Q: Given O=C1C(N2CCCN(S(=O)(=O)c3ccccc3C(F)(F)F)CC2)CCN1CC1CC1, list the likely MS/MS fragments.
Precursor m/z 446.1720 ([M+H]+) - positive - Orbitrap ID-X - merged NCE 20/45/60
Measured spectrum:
# HIGH
446.1717 [C20H27F3N3O3S+], 335.1036 [C14H18F3N2O2S+], 84.0806 [C5H10N+]
# MID
55.0542 [C4H7+], 56.0494 [C3H6N+], 70.0650 [C4H8N+], 99.0915 [C5H11N2+], 58.0651 [C3H8N+]
